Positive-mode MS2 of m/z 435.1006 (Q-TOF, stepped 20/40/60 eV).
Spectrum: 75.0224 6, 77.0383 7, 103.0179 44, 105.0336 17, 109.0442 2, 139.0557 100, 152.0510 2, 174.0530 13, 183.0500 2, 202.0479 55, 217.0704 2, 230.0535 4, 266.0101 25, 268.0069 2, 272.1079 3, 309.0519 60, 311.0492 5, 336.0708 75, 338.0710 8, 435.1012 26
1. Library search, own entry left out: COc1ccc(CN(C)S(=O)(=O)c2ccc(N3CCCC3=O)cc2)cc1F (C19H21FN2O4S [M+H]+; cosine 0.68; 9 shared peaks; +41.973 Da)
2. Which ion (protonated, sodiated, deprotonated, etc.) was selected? [M+H]+
3. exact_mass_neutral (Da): 434.0923
4. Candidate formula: C18H18F4N2O4S
5. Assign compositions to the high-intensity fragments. 336.0708 C16H15FNO4S+; 309.0519 C11H12F3N2O3S+; 202.0479 C9H7F3NO+; 174.0530 C8H7F3N+; 139.0557 C8H8FO+; 105.0336 C7H5O+; 103.0179 C7H3O+; 77.0383 C6H5+
6. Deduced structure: COc1ccc(CN(C)S(=O)(=O)c2ccc(C(=O)NCC(F)(F)F)cc2)cc1F
